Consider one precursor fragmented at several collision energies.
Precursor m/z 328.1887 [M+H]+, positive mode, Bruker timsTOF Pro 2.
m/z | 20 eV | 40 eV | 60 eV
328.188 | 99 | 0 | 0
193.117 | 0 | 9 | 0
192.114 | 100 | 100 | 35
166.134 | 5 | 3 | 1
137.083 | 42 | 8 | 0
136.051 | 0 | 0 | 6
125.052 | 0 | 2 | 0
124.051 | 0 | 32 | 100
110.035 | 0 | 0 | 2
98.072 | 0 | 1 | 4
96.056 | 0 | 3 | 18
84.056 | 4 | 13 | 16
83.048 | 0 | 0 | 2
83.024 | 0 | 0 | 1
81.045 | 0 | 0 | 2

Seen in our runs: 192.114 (C10H14N3O+) tops the low-energy scan, 124.051 (C5H6N3O+) tops the high-energy scan.
1. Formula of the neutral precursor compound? C16H21N7O
2. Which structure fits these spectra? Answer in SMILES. Cn1nc(C2CCCC2)cc1NC(=O)Nc1ccn(CCC#N)n1
